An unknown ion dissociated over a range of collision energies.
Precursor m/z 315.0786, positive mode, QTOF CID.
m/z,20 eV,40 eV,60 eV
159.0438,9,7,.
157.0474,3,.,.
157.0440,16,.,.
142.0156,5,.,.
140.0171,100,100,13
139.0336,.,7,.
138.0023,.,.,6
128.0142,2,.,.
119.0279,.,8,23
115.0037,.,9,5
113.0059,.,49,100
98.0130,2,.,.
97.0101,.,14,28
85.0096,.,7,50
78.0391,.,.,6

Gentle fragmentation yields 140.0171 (C6H6NOS+) as the main ion, while stronger fragmentation makes 113.0059 (C5H5OS+) the main ion.
So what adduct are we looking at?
[M+H]+
Exercise: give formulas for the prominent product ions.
140.0171 C6H6NOS+, 113.0059 C5H5OS+, 97.0101 C5H5S+, 85.0096 C4H5S+
MolecularFormula:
C14H13F3N2OS
Tentative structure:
CC(NCc1cc(C(N)=O)cs1)c1cc(F)c(F)c(F)c1
Name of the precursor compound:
5-({[1-(3,4,5-trifluorophenyl)ethyl]amino}methyl)thiophene-3-carboxamide
